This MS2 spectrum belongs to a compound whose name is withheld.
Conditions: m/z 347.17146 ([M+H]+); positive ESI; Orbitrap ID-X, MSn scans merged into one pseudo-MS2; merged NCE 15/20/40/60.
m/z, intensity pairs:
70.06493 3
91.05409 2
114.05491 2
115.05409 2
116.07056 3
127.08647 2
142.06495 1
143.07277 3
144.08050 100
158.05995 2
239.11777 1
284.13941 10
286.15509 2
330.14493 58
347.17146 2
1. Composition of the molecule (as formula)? C17H22N4O4
2. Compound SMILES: Cc1cccc2c1ccn2CC(=O)NC(CCCNC(N)=O)C(=O)O
